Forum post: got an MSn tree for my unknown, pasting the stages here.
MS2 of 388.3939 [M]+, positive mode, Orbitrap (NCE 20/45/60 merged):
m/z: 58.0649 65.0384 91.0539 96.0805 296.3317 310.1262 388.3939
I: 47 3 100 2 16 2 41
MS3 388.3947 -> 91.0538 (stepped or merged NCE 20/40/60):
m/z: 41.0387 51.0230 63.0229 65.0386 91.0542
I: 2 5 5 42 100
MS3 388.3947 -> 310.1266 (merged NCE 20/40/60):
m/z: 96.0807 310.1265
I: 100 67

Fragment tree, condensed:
C27H50N+ -(C20H43N)-> C7H7+
{"formula": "C27H50N+", "smiles": "CCCCCCCCCCCCCCCCCC[N+](C)(C)Cc1ccccc1", "name": "N-Benzyldimethylstearyl ammonium"}
